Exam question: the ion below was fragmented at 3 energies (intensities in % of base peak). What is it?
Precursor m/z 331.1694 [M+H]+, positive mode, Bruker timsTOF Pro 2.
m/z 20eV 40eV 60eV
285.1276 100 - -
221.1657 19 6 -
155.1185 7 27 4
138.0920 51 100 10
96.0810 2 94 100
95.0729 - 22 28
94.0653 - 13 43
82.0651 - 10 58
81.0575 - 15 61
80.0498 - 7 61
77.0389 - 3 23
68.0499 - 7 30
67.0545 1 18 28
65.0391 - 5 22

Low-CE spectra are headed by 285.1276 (C13H21N2O3S+); high-CE spectra are headed by 96.0810 (C6H10N+).
FRAGMENTS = 285.1276 C13H21N2O3S+; 155.1185 C8H15N2O+; 138.0920 C8H12NO+; 96.0810 C6H10N+; 95.0729 C6H9N+; 94.0653 C6H8N+; 82.0651 C5H8N+; 81.0575 C5H7N+
FORMULA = C15H26N2O4S
SMILES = CCOC1(CS(=O)(=O)NC(C)Cc2c(C)noc2C)CCC1
